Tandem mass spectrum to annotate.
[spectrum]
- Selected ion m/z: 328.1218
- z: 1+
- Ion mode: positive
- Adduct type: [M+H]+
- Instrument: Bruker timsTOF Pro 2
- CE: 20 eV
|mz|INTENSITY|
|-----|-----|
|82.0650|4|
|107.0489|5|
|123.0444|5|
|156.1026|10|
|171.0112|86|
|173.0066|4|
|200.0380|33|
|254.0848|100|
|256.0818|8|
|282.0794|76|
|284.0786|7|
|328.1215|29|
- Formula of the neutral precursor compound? C15H21NO5S
- Can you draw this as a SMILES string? CCOC(=O)C1CCN(S(=O)(=O)c2ccc(OC)cc2)CC1
